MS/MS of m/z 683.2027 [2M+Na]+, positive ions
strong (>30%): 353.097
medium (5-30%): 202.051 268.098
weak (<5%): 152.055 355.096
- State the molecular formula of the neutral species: C14H22N2O3S2
- Annotated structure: S(=O)(=O)(NC1(c2nccs2)CCCC1)C1(COC)CC1C
- Give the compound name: rac-(1R,2R)-1-(methoxymethyl)-2-methyl-N-[1-(1,3-thiazol-2-yl)cyclopentyl]cyclopropane-1-sulfonamide
- Instrument: Bruker timsTOF Pro 2
- CE: 20/40/60 eV combined
- CCS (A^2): 243.0
